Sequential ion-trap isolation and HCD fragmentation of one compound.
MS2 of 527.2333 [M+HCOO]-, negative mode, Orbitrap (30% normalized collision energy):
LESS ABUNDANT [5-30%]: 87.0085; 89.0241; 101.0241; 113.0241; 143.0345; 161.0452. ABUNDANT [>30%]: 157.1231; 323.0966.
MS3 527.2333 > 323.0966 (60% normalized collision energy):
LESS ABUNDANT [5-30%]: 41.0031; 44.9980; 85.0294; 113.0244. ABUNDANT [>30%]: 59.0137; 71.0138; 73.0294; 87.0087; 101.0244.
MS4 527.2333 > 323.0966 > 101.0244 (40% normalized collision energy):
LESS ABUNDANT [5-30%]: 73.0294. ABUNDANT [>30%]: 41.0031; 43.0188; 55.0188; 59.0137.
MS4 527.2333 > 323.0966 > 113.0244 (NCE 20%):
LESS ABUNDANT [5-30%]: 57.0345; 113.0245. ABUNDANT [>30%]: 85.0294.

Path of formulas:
C22H39O14- -(C10H20O4)-> C12H19O10- -(C8H14O7)-> C4H5O3-
C22H39O14- -(C10H20O4)-> C12H19O10- -(C7H14O7)-> C5H5O3-
Formula: C21H38O12
Smiles: CC(C)CCCCCC(=O)OCC1OC(OC2OC(CO)C(O)C(O)C2O)C(O)C(O)C1O
